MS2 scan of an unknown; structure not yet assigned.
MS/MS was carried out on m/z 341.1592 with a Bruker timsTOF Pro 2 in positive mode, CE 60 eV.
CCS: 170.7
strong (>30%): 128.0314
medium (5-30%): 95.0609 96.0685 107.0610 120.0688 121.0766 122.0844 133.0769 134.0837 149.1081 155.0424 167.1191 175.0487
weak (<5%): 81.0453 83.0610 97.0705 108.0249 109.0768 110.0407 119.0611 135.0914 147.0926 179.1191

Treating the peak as [M+H]+ leaves a neutral of 341.1592 - 1.0073 = 340.1519 Da.
The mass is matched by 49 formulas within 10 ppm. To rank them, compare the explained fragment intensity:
C11H17FN10O2 -0.2 ppm, 99%
C16H19F3N4O +2.4 ppm, 99%
C11H20N10OS -6.8 ppm, 99%
Candidates C16H19F3N4O and C11H17FN10O2 explain the spectrum equally; C16H19F3N4O is correct (+2.4 ppm, RDBE 8).
Annotated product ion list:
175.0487 C7H6F3N2+, loss of C9H14N2O
167.1191 C9H15N2O+, loss of C7H5F3N2
122.0844 C7H10N2+, loss of C9H10F3N2O
121.0766 C7H9N2+, loss of C9H11F3N2O
95.0609 C5H7N2+, loss of C11H13F3N2O
Interpreted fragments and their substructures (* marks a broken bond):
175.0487 *CNc1ncccc1C(F)(F)F
167.1191 *C1CCCOC1c1nccn1C
95.0609 *C(*)c1nccn1C
Matched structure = N-{[(2R,3S)-2-(1-methyl-1H-imidazol-2-yl)oxan-3-yl]methyl}-3-(trifluoromethyl)pyridin-2-amine, C16H19F3N4O, Cn1ccnc1C1OCCCC1CNc1ncccc1C(F)(F)F
Stereochemistry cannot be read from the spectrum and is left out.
